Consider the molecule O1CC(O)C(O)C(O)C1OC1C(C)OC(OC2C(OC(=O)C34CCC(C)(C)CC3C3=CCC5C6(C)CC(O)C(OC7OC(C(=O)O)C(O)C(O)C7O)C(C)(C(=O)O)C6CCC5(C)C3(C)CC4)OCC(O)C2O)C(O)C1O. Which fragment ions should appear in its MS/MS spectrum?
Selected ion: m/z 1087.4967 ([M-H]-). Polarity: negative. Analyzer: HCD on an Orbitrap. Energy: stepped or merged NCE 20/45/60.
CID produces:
**>30%** 59.013 [C2H3O2-]; 71.013 [C3H3O2-]; 72.993 [C2HO3-]; 85.029 [C4H5O2-]; 113.024 [C5H5O3-]; 193.035 [C6H9O7-]
**5-30%** 73.029 [C3H5O2-]; 89.024 [C3H5O3-]; 95.014 [C5H3O2-]; 99.008 [C4H3O3-]; 101.024 [C4H5O3-]; 103.003 [C3H3O4-]; 131.035 [C5H7O4-]; 133.014 [C4H5O5-]; 157.014 [C6H5O5-]; 163.025 [C5H7O6-]
**<5%** 175.025 [C6H7O6-]
